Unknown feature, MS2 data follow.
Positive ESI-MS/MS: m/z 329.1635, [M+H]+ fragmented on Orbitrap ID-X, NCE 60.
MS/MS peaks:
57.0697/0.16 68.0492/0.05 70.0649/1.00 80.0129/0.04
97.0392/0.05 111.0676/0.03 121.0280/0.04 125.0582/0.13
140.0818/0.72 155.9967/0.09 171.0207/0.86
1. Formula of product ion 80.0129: C4H2NO+
2. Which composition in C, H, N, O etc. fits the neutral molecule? C14H24N4O3S
3. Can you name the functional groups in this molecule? aniline nitrogen; sulfonamide; pyrrolidine
4. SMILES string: CCCCS(=O)(=O)N1CCC(Oc2ccc(N(C)C)nn2)C1
